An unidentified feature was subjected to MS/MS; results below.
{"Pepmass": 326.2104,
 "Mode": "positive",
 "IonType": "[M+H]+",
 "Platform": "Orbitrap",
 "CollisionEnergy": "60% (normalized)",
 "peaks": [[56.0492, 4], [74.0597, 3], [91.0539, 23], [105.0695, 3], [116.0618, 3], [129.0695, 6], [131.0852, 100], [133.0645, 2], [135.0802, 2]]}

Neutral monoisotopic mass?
325.2042
What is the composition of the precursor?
C21H28NO2+
Top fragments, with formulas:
131.0852 C10H11+, 129.0695 C10H9+, 105.0695 C8H9+, 91.0539 C7H7+, 56.0492 C3H6N+
Identify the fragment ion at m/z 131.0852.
C10H11+
The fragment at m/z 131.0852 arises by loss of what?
C11H17NO2
Informative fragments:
91.0539 = benzyl/tropylium
Formula:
C21H27NO2
RDBE:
9
To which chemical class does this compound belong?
Benzenoids / Tetralins
Can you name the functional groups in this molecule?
alcohol, secondary amine, benzene ring
What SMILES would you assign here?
CCc1ccccc1OCC(O)CNC1CCCc2ccccc21
